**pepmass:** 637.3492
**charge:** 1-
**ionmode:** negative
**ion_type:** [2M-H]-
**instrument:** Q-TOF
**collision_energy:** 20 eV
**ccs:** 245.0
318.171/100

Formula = C18H25NO4
Fragments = 318.171 C18H24NO4-
Groups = carboxylic acid; amide; benzene ring; pyrrolidine
Smiles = CC(C)COc1ccc(CC(=O)N2CCC(C)(C(=O)O)C2)cc1
